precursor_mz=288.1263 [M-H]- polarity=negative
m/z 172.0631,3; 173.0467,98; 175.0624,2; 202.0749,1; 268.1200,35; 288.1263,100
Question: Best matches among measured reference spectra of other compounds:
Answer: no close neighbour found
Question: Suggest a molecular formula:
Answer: C14H16FN5O
Question: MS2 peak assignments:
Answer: 268.1200 C14H14N5O-; 173.0467 C8H5N4O-
Question: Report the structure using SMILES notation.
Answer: Cc1nc2ccc(NC(=O)N3CC(F)(C4CC4)C3)cn2n1
Question: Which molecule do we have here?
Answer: 3-cyclopropyl-3-fluoro-N-{2-methyl-[1,2,4]triazolo[1,5-a]pyridin-6-yl}azetidine-1-carboxamide
Question: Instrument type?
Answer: Bruker timsTOF Pro 2
Question: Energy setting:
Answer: 20 eV
Question: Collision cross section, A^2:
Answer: 181.4
